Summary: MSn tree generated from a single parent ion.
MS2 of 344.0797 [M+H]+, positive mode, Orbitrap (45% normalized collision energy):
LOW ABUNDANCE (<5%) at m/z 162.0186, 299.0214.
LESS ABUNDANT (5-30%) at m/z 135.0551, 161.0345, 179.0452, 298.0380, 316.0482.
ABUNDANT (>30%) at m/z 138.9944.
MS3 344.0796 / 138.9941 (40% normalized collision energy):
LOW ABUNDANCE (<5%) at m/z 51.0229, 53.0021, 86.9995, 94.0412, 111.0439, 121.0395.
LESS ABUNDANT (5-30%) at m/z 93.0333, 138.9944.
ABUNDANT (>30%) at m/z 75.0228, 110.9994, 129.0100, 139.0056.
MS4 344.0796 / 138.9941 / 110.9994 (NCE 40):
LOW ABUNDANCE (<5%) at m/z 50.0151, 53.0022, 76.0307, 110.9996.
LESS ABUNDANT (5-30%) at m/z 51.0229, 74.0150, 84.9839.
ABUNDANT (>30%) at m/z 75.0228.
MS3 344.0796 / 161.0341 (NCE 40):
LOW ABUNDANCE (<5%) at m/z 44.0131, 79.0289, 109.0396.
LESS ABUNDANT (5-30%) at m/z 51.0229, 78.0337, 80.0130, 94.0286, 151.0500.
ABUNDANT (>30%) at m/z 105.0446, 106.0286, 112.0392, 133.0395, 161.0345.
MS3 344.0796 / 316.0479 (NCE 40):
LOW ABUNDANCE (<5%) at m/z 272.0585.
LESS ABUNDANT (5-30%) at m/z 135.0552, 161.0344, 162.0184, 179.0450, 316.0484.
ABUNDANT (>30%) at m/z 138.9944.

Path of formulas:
C17H15ClN3O3+, minus C10H11N3O2 gives C7H4ClO+, minus CO gives C6H4Cl+
C17H15ClN3O3+, minus C9H10ClNO gives C8H5N2O2+
C17H15ClN3O3+, minus C2H4 gives C15H11ClN3O3+
formula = C17H14ClN3O3
smiles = O(CC)C(=O)c1cnn2ccc(NC(=O)c3ccccc3Cl)cc12
